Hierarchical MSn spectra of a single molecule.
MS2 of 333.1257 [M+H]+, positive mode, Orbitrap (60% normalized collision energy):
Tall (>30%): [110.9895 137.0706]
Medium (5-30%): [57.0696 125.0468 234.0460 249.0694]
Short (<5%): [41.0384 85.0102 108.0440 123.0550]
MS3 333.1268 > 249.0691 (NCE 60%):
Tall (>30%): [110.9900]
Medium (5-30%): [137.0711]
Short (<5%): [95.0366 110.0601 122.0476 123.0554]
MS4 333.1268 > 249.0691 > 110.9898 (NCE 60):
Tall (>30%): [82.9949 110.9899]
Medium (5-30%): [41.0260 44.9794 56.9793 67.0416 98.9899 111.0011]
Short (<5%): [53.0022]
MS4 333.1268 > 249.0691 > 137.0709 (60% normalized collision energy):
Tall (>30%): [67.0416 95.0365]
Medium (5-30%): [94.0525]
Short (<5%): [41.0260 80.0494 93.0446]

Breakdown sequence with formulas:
C17H21N2O3S+ -(C5H8O)-> C12H13N2O2S+ -(C7H10N2O)-> C5H3OS+
C17H21N2O3S+ -(C5H8O)-> C12H13N2O2S+ -(C5H4OS)-> C7H9N2O+
formula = C17H20N2O3S
smiles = CCCCC(=O)Nc1ccc(NC(=O)c2cccs2)cc1OC
